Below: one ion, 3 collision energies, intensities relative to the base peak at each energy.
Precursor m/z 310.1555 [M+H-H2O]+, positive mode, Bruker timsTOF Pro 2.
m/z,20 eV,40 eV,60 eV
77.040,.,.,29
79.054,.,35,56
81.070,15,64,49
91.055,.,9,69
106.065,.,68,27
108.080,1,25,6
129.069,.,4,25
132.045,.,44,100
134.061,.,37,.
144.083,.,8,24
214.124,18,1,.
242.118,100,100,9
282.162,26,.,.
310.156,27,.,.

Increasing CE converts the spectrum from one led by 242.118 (C15H16NO2+) to one led by 132.045 (C8H6NO+).
Question: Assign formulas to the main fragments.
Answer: 282.162 C17H20N3O+; 242.118 C15H16NO2+; 214.124 C14H16NO+; 134.061 C8H8NO+; 132.045 C8H6NO+; 108.080 C7H10N+; 106.065 C7H8N+; 91.055 C7H7+
Question: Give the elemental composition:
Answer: C18H21N3O3
Question: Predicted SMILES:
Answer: O=C(CC1(C(=O)O)CCCC1)Nc1cccc(Cn2cccn2)c1
